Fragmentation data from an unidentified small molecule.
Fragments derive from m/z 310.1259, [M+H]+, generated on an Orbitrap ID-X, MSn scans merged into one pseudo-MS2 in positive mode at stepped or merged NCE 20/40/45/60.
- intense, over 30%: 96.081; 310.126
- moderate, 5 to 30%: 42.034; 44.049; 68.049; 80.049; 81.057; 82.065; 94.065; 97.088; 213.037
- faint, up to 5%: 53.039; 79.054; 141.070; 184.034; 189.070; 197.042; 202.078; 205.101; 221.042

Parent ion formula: C19H20NOS+
Interpreted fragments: 213.037 C13H9OS+; 96.081 C6H10N+; 94.065 C6H8N+; 81.057 C5H7N+; 80.049 C5H6N+
Which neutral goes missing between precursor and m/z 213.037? C6H11N
Empirical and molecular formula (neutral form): C19H19NOS
Best-matching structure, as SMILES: CN1CCC(=C2c3ccccc3CC(=O)c3sccc32)CC1
So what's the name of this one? ketotifen
